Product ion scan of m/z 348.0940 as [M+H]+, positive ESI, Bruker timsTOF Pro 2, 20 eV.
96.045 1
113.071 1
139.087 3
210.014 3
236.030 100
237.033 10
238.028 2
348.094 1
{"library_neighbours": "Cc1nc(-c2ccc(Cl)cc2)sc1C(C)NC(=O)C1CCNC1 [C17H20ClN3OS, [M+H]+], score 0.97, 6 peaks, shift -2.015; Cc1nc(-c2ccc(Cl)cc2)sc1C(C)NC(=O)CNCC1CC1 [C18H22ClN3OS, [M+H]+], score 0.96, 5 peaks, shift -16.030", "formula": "C17H18ClN3OS", "smiles": "Cc1cnc(CNC(C)c2nc(-c3ccc(Cl)cc3)c(C)s2)o1"}
